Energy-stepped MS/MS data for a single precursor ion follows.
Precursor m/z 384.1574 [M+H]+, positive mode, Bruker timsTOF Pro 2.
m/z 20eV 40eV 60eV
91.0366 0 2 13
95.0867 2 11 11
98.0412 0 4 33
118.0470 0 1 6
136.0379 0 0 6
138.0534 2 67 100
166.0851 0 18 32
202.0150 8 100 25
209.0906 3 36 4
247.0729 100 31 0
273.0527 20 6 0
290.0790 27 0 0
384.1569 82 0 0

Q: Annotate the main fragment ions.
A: 290.0790 C8H15F3N3O3S+; 273.0527 C8H12F3N2O3S+; 209.0906 C8H12F3N2O+; 202.0150 C5H7F3NO2S+; 138.0534 C5H7F3N+; 95.0867 C7H11+; 91.0366 C4H5F2+
Q: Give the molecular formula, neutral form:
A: C15H24F3N3O3S
Q: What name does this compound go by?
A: (3S,4S)-N-[(cyclohex-1-en-1-yl)methyl]-3-(dimethylsulfamoyl)-4-(trifluoromethyl)pyrrolidine-1-carboxamide
Q: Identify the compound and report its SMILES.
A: CN(C)S(=O)(=O)C1CN(C(=O)NCC2=CCCCC2)CC1C(F)(F)F
